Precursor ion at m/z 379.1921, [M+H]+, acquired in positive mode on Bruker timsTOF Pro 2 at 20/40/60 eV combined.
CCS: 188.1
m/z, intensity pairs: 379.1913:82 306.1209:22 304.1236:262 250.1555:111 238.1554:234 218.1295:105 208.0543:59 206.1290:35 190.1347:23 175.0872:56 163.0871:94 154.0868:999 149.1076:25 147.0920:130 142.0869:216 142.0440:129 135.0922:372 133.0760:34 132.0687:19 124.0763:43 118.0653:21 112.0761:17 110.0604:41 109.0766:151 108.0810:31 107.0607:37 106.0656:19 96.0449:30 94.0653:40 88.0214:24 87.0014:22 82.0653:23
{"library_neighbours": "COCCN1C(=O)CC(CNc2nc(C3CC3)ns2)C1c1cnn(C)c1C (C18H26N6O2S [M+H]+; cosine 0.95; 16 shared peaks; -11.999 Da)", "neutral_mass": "378.1838", "candidate_formulas": "C19H29F3O2S (+2.1 ppm), C17H26N6O2S (+2.7 ppm), C14H25ClF2N8 (-2.8 ppm), C20H28FN2O2P (-6.4 ppm), C19H35ClOS2 (+8.0 ppm); 75 CHNOPSFCl formulas within 10 ppm", "formula": "C17H26N6O2S", "fragments": "304.1236 C14H18N5OS+, 238.1554 C12H20N3O2+, 154.0868 C8H12NO2+, 142.0869 C7H12NO2+, 135.0922 C8H11N2+", "smiles": "CCc1nsc(NCC2CC(=O)N(CCOC)C2c2cnn(C)c2C)n1"}
